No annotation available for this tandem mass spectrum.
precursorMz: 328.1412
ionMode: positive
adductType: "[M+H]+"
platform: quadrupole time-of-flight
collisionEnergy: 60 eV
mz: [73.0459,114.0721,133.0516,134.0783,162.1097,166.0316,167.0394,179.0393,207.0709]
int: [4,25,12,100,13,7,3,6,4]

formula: C14H19F2N5S
groups: tertiary amine, thioether, piperidine, pyrazole, pyrimidine
smiles: Cn1ncc2c(SCCCN3CCC(F)(F)CC3)ncnc21
